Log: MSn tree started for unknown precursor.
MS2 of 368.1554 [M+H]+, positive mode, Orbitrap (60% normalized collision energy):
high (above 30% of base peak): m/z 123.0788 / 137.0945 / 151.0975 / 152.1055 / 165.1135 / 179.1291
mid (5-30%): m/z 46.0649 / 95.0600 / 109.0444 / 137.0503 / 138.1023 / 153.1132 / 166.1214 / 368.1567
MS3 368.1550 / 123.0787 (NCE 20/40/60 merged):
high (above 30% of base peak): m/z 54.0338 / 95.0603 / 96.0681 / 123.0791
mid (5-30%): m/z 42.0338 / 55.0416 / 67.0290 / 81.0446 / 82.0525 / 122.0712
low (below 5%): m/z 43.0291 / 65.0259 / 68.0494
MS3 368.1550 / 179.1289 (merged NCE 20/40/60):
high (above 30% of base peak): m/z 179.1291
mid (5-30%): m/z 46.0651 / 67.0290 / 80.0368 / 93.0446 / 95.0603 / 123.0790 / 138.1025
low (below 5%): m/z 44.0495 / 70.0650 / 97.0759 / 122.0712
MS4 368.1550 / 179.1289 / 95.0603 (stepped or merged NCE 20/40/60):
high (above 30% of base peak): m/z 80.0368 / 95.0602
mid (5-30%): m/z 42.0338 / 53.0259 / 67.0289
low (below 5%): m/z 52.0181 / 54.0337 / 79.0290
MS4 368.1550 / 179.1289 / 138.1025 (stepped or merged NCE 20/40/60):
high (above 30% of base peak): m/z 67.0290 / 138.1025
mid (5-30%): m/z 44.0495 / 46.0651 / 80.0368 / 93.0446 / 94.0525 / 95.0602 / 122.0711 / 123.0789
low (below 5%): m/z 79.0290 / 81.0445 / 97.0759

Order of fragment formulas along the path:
C16H23FN5O2S+, minus C10H14FN2O2S gives C6H9N3+
C16H23FN5O2S+, minus C7H8FNO2S gives C9H15N4+, minus C4H8N2 gives C5H7N2+
C16H23FN5O2S+, minus C7H8FNO2S gives C9H15N4+, minus C2H3N gives C7H12N3+
Neutral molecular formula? C16H22FN5O2S
Structure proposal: Cc1nc(NCCNS(=O)(=O)c2cc(F)ccc2C)cc(N(C)C)n1
